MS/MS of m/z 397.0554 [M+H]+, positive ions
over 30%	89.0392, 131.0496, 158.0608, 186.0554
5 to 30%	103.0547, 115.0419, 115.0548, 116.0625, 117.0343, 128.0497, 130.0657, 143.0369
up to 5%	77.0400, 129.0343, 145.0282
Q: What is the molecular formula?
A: C20H17BrN2O2
Q: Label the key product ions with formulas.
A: 186.0554 C11H8NO2+, 158.0608 C10H8NO+, 89.0392 C7H5+
Q: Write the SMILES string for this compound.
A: c1cccc2c(C(=O)NC3CC3c3ccccc3Br)cn(C)c(=O)c12
Q: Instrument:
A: Bruker timsTOF Pro 2
Q: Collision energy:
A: 60 eV
Q: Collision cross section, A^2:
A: 185.2
